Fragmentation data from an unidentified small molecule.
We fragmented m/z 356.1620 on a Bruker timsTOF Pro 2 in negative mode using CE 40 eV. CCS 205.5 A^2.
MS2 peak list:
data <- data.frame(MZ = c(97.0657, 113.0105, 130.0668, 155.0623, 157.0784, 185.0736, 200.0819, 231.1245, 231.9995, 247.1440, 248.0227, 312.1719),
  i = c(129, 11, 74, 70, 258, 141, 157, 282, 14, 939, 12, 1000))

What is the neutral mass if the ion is [M-H]-? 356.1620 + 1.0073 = 357.1693 Da.
Within 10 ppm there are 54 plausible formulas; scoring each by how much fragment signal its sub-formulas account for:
C12H23N9O2S -0.7 ppm, 99%
C19H23N3O4 +1.2 ppm, 99%
C17H28NO5P -3.5 ppm, 99%
C13H24N7O3P +4.1 ppm, 99%
C12H20FN9O3 +5.5 ppm, 99%
Coverage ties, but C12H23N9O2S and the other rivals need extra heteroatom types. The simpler C19H23N3O4 is right (+1.2 ppm; RDBE 10).
Subformula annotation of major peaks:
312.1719 C18H22N3O2-, loss of carbon dioxide (CO2)
185.0736 C11H9N2O-, loss of C8H13NO3
157.0784 C10H9N2-, loss of C9H13NO4
155.0623 C10H7N2-, loss of C9H15NO4
130.0668 C9H8N-, loss of C10H14N2O4
97.0657 C6H9O-, loss of C13H13N3O3
Substructures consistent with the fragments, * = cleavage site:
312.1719 *c1cnn(-c2ccc(C(=O)NCC3CCCCC3O)cc2)c1C
157.0784 *c1ccc(-n2ncc(*)c2C)cc1
155.0623 *c1ccc(-n2ncc(*)c2C)cc1
97.0657 *C1CCCCC1O
All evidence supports C19H23N3O4 with the connectivity Cc1c(C(=O)O)cnn1-c1ccc(C(=O)NCC2CCCCC2O)cc1.
Remember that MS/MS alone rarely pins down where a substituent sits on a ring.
